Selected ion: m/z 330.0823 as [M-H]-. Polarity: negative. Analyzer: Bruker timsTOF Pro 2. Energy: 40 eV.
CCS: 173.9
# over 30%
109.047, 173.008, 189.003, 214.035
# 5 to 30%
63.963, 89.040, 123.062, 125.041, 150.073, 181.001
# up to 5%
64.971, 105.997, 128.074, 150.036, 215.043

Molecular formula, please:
C14H18FNO5S
In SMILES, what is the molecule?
Cc1ccc(S(=O)(=O)N2CC(C)(C)OCC2C(=O)O)cc1F
